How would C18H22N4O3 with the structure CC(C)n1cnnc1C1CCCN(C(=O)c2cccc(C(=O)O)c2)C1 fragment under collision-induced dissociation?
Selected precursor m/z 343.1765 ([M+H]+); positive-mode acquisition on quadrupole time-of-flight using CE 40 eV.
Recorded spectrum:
	peak 149.024 1.00 (C8H5O3+)
	peak 283.119 0.25 (C15H15N4O2+)
	peak 133.029 0.17 (C8H5O2+)
	peak 121.029 0.11 (C7H5O2+)
	peak 301.130 0.08 (C15H17N4O3+)
	peak 136.087 0.04 (C7H10N3+)
	peak 325.164 0.03 (C18H21N4O2+)
CCS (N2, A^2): 184.3
